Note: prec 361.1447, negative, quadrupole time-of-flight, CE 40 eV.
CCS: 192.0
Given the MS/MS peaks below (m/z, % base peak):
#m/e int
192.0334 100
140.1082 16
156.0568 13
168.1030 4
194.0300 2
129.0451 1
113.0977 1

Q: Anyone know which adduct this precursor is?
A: [M-H]-
Q: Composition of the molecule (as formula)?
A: C18H23ClN4O2
Q: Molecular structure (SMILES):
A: CC(C)(C)C(=O)NCCCC(=O)Nc1ccc(-n2ccnc2)c(Cl)c1
